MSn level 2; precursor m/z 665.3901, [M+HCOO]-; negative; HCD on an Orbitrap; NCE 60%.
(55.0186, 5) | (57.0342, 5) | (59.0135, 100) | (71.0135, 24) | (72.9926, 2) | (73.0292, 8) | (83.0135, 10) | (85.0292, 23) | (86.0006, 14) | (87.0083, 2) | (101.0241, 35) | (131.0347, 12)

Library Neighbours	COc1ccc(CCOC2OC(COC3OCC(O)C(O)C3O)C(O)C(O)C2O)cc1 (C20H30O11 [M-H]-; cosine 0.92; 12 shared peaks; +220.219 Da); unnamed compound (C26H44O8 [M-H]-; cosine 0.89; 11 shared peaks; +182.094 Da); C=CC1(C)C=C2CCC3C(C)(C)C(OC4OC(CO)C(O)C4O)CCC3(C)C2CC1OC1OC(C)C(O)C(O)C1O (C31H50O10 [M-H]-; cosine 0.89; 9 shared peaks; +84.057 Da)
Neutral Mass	620.3924
Formula	C35H56O9
Fragments	101.0241 C4H5O3-, 86.0006 C3H2O3-, 85.0292 C4H5O2-, 71.0135 C3H3O2-, 59.0135 C2H3O2-
Diagnostic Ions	59.0135 = acetate or sugar cross-ring ion
Class	Steroidal glycosides
Smiles	CC(=CCCC(C)C1CC(O)C2(C)C3CCC4C(C)(C)C(OC5OCC(O)C(O)C5O)CCC45CC35CC(O)C12C)C(=O)O
Name	(24E)-12,15-Dihydroxy-3-(pentopyranosyloxy)-9,19-cyclolanost-24-en-26-oic acid
